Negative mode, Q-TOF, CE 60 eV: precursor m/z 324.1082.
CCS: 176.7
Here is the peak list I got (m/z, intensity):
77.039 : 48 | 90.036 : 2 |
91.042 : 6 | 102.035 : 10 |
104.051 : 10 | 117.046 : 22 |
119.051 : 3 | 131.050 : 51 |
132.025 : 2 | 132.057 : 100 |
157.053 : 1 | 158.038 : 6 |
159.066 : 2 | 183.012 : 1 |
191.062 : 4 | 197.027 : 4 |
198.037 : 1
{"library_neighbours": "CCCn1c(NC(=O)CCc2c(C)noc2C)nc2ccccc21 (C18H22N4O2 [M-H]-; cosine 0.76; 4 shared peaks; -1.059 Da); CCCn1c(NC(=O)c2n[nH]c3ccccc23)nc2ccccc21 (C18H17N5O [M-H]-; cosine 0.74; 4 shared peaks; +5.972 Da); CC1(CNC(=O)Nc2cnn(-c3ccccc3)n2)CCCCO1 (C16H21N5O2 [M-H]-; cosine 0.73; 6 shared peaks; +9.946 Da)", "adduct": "[M-H]-", "formula": "C14H14F3N5O", "precursor_ion": "C14H13F3N5O-", "fragments": "77.039 C6H5-", "smiles": "O=C(NCC1CC1C(F)(F)F)Nc1cnn(-c2ccccc2)n1"}
